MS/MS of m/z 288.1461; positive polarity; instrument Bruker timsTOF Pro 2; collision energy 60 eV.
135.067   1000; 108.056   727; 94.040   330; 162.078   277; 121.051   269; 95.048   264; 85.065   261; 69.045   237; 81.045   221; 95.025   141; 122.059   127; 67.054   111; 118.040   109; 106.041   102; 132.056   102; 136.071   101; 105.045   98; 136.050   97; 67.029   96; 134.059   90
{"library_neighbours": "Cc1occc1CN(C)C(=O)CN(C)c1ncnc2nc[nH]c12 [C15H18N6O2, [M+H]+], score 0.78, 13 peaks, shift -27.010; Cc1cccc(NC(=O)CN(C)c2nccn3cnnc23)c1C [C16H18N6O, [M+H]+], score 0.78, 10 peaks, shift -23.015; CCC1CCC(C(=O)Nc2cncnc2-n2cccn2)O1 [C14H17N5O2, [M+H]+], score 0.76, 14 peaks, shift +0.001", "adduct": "[M+H]+", "formula": "C14H17N5O2", "fragments": "162.078 C7H8N5+, 108.056 C5H6N3+, 94.040 C4H4N3+", "smiles": "O=C(CC1CCCCO1)Nc1cncnc1-n1cccn1"}
